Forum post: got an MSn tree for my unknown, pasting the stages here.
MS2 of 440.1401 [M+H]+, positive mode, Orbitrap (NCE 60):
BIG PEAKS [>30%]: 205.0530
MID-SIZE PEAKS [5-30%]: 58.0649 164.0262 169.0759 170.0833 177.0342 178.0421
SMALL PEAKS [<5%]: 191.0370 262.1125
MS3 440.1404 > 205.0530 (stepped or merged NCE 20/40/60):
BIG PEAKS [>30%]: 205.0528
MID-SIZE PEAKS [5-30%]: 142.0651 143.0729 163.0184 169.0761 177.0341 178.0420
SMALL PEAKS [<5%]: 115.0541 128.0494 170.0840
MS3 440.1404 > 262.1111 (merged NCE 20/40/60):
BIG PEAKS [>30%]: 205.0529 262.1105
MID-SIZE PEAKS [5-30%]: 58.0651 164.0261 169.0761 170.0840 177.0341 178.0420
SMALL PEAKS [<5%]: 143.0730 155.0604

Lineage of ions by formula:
C23H24Cl2N5+ -(C12H14ClN3)-> C11H10ClN2+
C23H24Cl2N5+ -(C9H7ClN2)-> C14H17ClN3+
1. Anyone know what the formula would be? C23H23Cl2N5
2. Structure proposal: c1cc(NCCN(C)CCNc2ccnc3cc(Cl)ccc23)c2ccc(Cl)cc2n1
